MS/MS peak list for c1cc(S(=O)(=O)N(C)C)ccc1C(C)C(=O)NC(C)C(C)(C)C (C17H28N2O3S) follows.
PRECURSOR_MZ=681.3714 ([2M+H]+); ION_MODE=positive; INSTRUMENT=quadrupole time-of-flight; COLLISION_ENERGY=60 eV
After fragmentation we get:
85.102:8[C6H13+] 148.076:30[C9H10NO+] 169.032:11[C8H9O2S+] 212.038:61[C9H10NO3S+] 212.074:2[C10H14NO2S+] 232.170:6[C15H22NO+] 257.096:100[C11H17N2O3S+] 259.087:4 341.189:39[C17H29N2O3S+]
